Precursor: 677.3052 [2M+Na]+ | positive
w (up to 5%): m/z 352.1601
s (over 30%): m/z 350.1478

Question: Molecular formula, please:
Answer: C18H21N3O3
Question: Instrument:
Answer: Bruker timsTOF Pro 2
Question: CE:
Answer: 20/40/60 eV combined
Question: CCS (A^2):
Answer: 253.8
